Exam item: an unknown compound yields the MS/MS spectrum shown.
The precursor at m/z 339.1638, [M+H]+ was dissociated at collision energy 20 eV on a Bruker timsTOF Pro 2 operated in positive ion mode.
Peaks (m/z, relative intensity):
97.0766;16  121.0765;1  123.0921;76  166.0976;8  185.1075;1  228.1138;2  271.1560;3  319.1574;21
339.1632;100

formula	C16H20F2N4O2
groups	urea, benzene ring, pyrazole
smiles	c1cc(OC(F)F)ccc1CNC(=O)NC(C)c1cn(C)nc1C
